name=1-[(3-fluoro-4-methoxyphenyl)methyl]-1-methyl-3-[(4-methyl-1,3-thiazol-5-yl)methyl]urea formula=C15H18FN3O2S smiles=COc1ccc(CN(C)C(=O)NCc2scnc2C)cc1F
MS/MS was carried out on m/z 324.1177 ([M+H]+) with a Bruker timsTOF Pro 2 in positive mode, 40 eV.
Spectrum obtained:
low: m/z 100.0217 / 112.0219 / 157.0237
mid: m/z 113.0298 / 139.0557
high: m/z 155.0278
